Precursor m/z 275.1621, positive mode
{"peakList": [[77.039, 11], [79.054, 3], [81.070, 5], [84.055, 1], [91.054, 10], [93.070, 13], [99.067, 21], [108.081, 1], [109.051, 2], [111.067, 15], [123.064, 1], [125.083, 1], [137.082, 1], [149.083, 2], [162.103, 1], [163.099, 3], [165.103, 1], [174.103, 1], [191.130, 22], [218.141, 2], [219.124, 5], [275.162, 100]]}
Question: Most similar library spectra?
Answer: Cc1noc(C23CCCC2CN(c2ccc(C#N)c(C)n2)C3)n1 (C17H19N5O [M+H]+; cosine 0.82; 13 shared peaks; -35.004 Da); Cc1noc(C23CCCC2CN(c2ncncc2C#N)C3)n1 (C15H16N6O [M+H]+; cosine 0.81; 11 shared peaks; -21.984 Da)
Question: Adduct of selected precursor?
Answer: [M+H]+
Question: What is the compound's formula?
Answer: C13H18N6O
Question: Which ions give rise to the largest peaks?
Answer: 191.130 C10H15N4+, 111.067 C4H7N4+, 99.067 C3H7N4+, 93.070 C7H9+, 91.054 C7H7+
Question: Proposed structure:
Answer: Cc1noc(C23CCCC2CN(c2ncnn2C)C3)n1
Question: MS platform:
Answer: Bruker timsTOF Pro 2
Question: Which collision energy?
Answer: stepped 20/40/60 eV
Question: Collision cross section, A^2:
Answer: 158.1
